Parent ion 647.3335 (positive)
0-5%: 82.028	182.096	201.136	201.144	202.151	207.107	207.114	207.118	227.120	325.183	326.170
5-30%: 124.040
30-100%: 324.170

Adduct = [2M+H]+
Formula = C19H21N3O2
Fragments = 324.170 C19H22N3O2+; 207.114 C11H15N2O2+; 124.040 C6H6NO2+; 82.028 C4H4NO+
Smiles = Cc1noc(C)c1C(=O)N1CCC(c2c[nH]c3ccccc23)CC1
Instrument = Bruker timsTOF Pro 2
Collision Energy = stepped 20/40/60 eV
